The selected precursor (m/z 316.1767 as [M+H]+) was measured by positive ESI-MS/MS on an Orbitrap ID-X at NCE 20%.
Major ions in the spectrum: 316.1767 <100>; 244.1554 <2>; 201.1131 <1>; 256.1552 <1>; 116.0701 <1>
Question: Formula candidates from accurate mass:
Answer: C16H21N5O2 (-0.3 ppm), C11H22ClN9 (+2.4 ppm), C10H27Cl2N7 (-3.4 ppm); 12 CHNOPSFCl formulas within 5 ppm
Question: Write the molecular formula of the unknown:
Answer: C16H21N5O2
Question: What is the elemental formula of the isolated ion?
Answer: C16H22N5O2+
Question: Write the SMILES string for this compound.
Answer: COCC(=O)N1CCN(c2cc(-n3cccc3)nc(C)n2)CC1
